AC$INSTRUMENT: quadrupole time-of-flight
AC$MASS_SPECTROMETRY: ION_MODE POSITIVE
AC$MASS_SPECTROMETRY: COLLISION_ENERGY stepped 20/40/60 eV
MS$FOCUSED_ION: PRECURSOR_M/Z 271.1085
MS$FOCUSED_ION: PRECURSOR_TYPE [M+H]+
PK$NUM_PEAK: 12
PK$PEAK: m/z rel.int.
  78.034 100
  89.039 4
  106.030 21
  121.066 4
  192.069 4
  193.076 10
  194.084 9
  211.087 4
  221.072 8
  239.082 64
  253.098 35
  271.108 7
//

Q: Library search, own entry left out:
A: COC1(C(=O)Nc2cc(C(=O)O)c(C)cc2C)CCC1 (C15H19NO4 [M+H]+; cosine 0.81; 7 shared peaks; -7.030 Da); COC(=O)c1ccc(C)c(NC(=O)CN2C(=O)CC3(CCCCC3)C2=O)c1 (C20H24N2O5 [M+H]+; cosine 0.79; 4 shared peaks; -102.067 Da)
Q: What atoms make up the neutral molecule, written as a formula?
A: C15H14N2O3
Q: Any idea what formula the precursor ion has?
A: C15H15N2O3+
Q: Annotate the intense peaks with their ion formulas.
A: 253.098 C15H13N2O2+, 239.082 C14H11N2O2+, 78.034 C5H4N+
Q: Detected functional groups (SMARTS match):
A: ester; amide; methoxy; benzene ring; pyridine
Q: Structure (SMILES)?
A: COC(=O)c1ccc(C)c(NC(=O)c2ccccn2)c1
Q: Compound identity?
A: methyl 4-methyl-3-(pyridine-2-amido)benzoate
